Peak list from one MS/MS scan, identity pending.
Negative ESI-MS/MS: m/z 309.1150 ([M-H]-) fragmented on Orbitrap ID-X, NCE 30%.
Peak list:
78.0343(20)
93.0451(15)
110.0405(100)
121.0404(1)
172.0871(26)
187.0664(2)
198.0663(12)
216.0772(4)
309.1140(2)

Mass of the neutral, [M-H]- basis: 309.1150 + 1.0073 = 310.1223 Da
Formula: C17H15FN4O, -2.3 ppm, RDBE 12 (one of 20 candidates at 5 ppm).
Taking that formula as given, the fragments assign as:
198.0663 C11H8N3O-, loss of C6H6FN
172.0871 C10H10N3-, loss of C7H4FNO
110.0405 C6H5FN-, loss of C11H9N3O
93.0451 C5H5N2-, loss of C12H9FN2O
78.0343 C5H4N-, loss of C12H10FN3O
Answer: C17H15FN4O, c1ccc(F)cc1NC(=O)c1cnn(-c2ccccn2)c1CC
